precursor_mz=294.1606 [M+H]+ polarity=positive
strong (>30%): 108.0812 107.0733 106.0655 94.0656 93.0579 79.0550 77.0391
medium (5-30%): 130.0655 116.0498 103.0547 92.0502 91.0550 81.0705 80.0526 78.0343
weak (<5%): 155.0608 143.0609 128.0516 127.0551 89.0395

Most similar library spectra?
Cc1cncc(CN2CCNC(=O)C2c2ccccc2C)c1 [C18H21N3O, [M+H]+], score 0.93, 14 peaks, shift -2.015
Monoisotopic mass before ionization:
293.1528
Neutral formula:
C18H19N3O
Main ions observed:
108.0812 C7H10N+, 107.0733 C7H9N+, 93.0579 C6H7N+
Peaks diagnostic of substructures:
91.0550 = benzyl/tropylium; 77.0391 = phenyl
Report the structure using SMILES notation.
Cc1cncc(CN2CCOC(c3cccc(C#N)c3)C2)c1
Q: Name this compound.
3-{4-[(5-methylpyridin-3-yl)methyl]morpholin-2-yl}benzonitrile
MS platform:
Bruker timsTOF Pro 2
Which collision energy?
60 eV
CCS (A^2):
166.9
